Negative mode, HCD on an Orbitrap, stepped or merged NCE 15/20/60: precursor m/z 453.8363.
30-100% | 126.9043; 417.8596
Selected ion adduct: [M+Cl]-. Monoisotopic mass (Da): 418.8668. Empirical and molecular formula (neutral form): C12H7I2N. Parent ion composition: C12H7ClI2N-. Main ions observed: 417.8596 C12H6I2N-. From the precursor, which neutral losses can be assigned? ClH (hydrogen chloride) to 417.8596. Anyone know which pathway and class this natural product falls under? Alkaloids > Tryptophan alkaloids. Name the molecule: 3,6-Diiodo-9H-carbazole. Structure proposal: c1cc2[nH]c3ccc(I)cc3c2cc1I. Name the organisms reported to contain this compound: Kyrtuthrix maculans.
